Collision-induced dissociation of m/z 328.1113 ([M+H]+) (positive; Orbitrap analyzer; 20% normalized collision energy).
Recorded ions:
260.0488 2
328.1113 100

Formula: C17H17N3O2S
Groups: pyridine; thiophene; pyrimidine
Smiles: O=c1c2sccc2n(CC2CCC2)c(=O)n1Cc1ccccn1
